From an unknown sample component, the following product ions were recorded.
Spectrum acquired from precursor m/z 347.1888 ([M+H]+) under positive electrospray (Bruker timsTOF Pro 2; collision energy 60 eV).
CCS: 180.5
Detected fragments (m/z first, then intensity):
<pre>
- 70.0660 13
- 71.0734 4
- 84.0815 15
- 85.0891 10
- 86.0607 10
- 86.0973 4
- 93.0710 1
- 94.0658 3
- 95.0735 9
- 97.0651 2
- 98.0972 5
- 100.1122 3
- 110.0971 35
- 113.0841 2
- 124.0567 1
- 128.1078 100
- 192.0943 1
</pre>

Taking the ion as [M+H]+, the neutral mass is 347.1888 - 1.0073 = 346.1815 Da.
Formula: C18H23FN4O2, +2.9 ppm, RDBE 9 (one of 42 candidates at 10 ppm).
Which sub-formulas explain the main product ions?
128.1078 C7H14NO+, loss of C11H10FN3O
110.0971 C7H12N+, loss of C11H12FN3O2
98.0972 C6H12N+, loss of C12H12FN3O2
86.0607 C4H8NO+, loss of C14H16FN3O
85.0891 C5H11N+, loss of C13H13FN3O2
84.0815 C5H10N+, loss of C13H14FN3O2
70.0660 C4H8N+, loss of C14H16FN3O2
Parts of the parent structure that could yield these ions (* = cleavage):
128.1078 *CN1CC(C)OC(C)C1
Match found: C18H23FN4O2 / Cc1cc(NC(=O)CN2CC(C)OC(C)C2)n(-c2ccc(F)cc2)n1
